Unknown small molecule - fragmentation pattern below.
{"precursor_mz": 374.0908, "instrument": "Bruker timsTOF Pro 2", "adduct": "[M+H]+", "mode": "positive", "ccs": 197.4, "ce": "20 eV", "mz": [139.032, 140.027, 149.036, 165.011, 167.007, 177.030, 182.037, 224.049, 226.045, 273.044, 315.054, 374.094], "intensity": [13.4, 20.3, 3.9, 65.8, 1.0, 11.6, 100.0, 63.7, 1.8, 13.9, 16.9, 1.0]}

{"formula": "C18H16ClN3O4", "smiles": "CC(=O)NC(CC(=O)Nc1ccc2oc(=O)[nH]c2c1)c1ccc(Cl)cc1"}
